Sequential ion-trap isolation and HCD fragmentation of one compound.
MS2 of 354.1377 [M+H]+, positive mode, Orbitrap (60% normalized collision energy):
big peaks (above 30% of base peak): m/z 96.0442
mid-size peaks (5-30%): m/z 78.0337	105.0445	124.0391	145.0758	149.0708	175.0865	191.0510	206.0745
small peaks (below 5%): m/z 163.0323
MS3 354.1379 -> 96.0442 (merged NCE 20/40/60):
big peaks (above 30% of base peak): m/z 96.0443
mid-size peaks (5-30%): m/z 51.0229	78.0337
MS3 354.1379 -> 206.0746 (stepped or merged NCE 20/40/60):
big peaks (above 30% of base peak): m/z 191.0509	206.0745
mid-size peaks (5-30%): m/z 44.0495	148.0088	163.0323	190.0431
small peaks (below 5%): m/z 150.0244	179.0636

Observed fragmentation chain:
C18H20N5OS+ -(C13H14N4S)-> C5H6NO+
C18H20N5OS+ -(C8H8N2O)-> C10H12N3S+
1. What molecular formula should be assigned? C18H19N5OS
2. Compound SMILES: CCc1cc2c(N3CCN(C(=O)c4ccccn4)CC3)ncnc2s1
